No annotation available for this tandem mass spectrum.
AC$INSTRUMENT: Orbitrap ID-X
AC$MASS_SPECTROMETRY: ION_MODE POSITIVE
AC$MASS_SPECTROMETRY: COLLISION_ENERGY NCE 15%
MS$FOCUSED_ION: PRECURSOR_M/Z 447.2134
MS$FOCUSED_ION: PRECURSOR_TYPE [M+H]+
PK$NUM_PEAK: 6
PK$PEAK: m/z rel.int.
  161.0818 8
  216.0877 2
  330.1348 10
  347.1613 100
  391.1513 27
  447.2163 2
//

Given [M+H]+, one obtains M = 447.2134 - 1.0073 = 446.2061 Da.
Filtering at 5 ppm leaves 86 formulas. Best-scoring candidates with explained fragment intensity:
C20H30F3N4O2P +0.6 ppm, 100%
C24H26N6O3 -1.2 ppm, 100%
C18H27N10O2P +1.2 ppm, 100%
C15H28FN10O3P -1.4 ppm, 100%
Tied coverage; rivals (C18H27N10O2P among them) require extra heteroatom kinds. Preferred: C24H26N6O3, -1.2 ppm, RDBE 15.
Major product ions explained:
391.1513 C20H19N6O3+, loss of butene (C4H8)
347.1613 C19H19N6O+, loss of a Boc group, as isobutene + CO2 (C5H8O2)
330.1348 C19H16N5O+, loss of C5H11NO2
161.0818 C8H9N4+, loss of C16H18N2O3
Fragment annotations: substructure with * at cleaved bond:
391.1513 *OC(=O)NC(Cc1c[nH]c2ccccc12)C(=O)NNc1ncnc2ccccc12
347.1613 *NC(Cc1c[nH]c2ccccc12)C(=O)NNc1ncnc2ccccc12
330.1348 *C(Cc1c[nH]c2ccccc12)C(=O)NNc1ncnc2ccccc12
161.0818 *NNc1ncnc2ccccc12
Solution: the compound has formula C24H26N6O3 and SMILES CC(C)(C)OC(=O)NC(Cc1c[nH]c2ccccc12)C(=O)NNc1ncnc2ccccc12.
A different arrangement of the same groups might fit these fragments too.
